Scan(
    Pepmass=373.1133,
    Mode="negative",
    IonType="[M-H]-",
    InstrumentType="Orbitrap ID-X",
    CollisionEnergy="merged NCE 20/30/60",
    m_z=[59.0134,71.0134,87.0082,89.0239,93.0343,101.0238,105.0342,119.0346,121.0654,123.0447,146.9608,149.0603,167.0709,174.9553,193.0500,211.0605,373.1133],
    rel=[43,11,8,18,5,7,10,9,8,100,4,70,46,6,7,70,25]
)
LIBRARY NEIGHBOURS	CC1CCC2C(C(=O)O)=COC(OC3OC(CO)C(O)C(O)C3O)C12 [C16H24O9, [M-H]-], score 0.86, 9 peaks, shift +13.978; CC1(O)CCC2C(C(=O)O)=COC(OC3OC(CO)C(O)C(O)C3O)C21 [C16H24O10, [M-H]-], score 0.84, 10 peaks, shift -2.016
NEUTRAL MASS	374.1213
CANDIDATE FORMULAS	C16H22O10 (-1.9 ppm), C10H21ClF2N8OS (-2.6 ppm), C11H19N8O5P (-2.7 ppm), C10H18ClF3N8O2 (+3.3 ppm), C11H19FN10S2 (-3.7 ppm); 61 CHNOPSFCl formulas within 5 ppm
FORMULA	C16H22O10
FRAGMENTS	211.0605 C10H11O5-; 149.0603 C9H9O2-; 123.0447 C7H7O2-
RDBE	6
CLASS	Lipids and lipid-like molecules > Prenol lipids > Terpene glycosides
NP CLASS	Terpenoids > Monoterpenoids
GROUPS	carboxylic acid; alcohol; glycoside
NAME	Geniposidic acid
SMILES	O=C(O)C1=COC(OC2OC(CO)C(O)C(O)C2O)C2C(CO)=CCC12
